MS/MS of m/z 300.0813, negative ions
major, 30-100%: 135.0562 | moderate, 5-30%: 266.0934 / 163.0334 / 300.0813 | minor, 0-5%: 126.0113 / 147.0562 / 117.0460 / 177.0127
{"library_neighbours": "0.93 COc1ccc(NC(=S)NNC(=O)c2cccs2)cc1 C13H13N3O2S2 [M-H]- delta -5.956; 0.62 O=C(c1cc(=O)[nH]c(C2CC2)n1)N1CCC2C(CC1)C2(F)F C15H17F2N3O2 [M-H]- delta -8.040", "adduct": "[M-H]-", "candidate_formulas": "C15H15N3O2S (+0.3 ppm), C11H18ClF2NO4 (-2.2 ppm), C9H21Cl2N5S (-3.0 ppm), C10H15F4N3OS (+4.6 ppm); 20 CHNOPSFCl formulas within 5 ppm", "formula": "C15H15N3O2S", "smiles": "COc1ccccc1NC(=S)NNC(=O)c1ccccc1", "instrument": "Orbitrap ID-X", "collision_energy": "NCE 20"}
